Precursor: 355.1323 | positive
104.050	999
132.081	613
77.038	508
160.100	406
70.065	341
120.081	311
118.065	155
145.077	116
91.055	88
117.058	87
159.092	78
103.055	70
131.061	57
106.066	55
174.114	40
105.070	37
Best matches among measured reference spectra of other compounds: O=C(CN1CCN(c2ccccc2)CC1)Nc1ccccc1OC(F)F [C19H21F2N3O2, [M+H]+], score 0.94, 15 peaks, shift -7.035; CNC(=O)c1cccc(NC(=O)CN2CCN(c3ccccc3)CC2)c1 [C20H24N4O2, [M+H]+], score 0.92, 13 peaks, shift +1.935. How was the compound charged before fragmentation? [M+H]+. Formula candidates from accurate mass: C14H16F2N6O3 (-0.5 ppm), C19H19ClN4O (+0.8 ppm), C11H17F3N6O4 (-3.7 ppm), C17H23O6P (+5.1 ppm), C12H18N8O3S (+7.8 ppm); 91 CHNOPSFCl formulas within 10 ppm. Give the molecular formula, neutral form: C19H19ClN4O. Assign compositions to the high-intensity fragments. 132.081 C9H10N+, 104.050 C7H6N+, 77.038 C6H5+. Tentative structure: N#Cc1ccc(NC(=O)CN2CCN(c3ccccc3)CC2)cc1Cl. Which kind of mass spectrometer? Bruker timsTOF Pro 2. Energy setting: 60 eV. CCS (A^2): 190.4.
